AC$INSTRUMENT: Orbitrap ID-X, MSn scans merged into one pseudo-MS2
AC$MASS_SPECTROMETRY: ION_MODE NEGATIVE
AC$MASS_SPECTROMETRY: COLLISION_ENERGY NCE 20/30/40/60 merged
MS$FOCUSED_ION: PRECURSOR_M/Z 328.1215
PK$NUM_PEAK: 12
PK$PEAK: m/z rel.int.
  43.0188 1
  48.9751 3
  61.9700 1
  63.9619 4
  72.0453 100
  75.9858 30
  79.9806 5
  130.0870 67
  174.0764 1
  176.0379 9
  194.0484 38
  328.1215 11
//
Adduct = [M-H]-
Formula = C15H23NO5S
Fragments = 194.0484 C6H12NO4S-; 176.0379 C6H10NO3S-; 130.0870 C6H12NO2-; 79.9806 H2NO2S-; 75.9858 CH2NOS-; 72.0453 C3H6NO-; 63.9619 O2S-
Smiles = COc1ccc(CCS(=O)(=O)NCC2(O)CCOCC2)cc1
